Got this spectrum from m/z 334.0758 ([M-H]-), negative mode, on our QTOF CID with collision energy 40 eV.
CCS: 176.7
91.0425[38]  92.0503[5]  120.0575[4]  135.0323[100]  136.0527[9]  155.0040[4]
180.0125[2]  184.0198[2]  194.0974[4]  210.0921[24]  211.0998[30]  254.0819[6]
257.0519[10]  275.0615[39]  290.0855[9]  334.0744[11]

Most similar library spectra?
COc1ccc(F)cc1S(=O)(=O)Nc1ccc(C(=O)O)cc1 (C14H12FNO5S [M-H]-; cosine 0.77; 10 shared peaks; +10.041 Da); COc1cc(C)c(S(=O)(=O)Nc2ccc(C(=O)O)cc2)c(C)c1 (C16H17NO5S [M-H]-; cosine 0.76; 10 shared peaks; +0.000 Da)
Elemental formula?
C16H17NO5S
double_bond_equivalents:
9
Proposed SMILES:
Cc1cc(C)cc(OC)c1S(=O)(=O)Nc1ccc(C(=O)O)cc1
